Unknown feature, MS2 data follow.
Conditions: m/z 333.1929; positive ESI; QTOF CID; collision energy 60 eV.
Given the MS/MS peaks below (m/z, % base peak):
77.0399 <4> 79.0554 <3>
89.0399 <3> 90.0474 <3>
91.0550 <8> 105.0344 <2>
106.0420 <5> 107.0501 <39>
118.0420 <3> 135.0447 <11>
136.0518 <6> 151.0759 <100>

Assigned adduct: [M+H]+. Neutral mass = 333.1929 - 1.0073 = 332.1856 Da.
Neutral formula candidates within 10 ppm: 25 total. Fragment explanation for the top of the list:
C10H24N10OS +0.3 ppm, 100%
C14H25FN4O4 -1.1 ppm, 100%
C17H24N4O3 +2.4 ppm, 100%
C11H25N8O2P +5.5 ppm, 100%
C10H21FN10O2 +7.0 ppm, 100%
Equal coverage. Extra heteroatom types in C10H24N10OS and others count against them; C17H24N4O3 stands (+2.4 ppm, RDBE 8).
Here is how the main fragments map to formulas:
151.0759 C9H11O2+, loss of C8H14N4O
136.0518 C6H6N3O+, loss of C11H19NO2
135.0447 C8H7O2+, loss of C9H18N4O
107.0501 C7H7O+, loss of C10H18N4O2; hydroxybenzyl
106.0420 C5H4N3+, loss of C12H21NO3
91.0550 C7H7+, loss of C10H18N4O3; benzyl/tropylium
90.0474 C7H6+, loss of C10H19N4O3
79.0554 C6H7+, loss of C11H18N4O3
77.0399 C6H5+, loss of C11H20N4O3; phenyl
Putative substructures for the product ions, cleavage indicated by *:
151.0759 *Cc1ccc(OC)c(OC)c1
135.0447 *c1ccc(OC)c(OC)c1
Conclusion: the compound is COc1ccc(CCC(=O)NC(C)C(C)n2cncn2)cc1OC, formula C17H24N4O3.
